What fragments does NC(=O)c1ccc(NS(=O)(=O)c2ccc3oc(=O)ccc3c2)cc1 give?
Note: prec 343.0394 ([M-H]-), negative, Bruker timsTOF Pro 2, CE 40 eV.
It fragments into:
peaks = [(117.0382, 21), (134.0487, 23), (135.0565, 100), (236.0711, 17), (261.0670, 13), (279.0769, 34), (325.0282, 22), (343.0396, 85)]
Collision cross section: 179.0
